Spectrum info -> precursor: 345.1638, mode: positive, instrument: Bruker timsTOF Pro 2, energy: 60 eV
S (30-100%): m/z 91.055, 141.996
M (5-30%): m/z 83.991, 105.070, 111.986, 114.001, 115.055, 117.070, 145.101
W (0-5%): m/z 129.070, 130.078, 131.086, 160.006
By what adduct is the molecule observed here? [M+H]+
What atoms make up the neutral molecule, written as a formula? C19H24N2O2S
In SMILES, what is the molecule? CCC1(CCc2ccccc2)CCCN1C(=O)c1csc(CO)n1
